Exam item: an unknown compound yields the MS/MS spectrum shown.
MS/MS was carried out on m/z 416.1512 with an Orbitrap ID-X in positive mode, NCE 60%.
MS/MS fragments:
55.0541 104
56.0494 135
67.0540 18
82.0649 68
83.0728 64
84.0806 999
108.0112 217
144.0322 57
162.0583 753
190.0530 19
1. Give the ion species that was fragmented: [M+H]+
2. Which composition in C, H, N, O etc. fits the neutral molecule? C17H26ClN5O3S
3. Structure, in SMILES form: n1cc(Cl)cnc1N(C)C1CCN(C(=O)C2CCN(S(C)(=O)=O)CC2)CC1
